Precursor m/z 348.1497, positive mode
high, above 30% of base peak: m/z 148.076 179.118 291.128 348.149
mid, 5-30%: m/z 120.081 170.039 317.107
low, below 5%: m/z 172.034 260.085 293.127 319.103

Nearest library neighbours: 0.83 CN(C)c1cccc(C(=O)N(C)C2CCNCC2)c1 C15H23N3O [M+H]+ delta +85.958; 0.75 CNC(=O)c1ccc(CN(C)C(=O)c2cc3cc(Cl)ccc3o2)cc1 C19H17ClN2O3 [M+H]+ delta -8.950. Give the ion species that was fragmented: [M+H]+. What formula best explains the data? C16H21N5O2S. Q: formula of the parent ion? C16H22N5O2S+. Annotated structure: CNC(=O)c1ccc(CN(C)C(=O)Nc2nnc(C(C)C)s2)cc1. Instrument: Bruker timsTOF Pro 2. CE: 20 eV. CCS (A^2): 180.3.
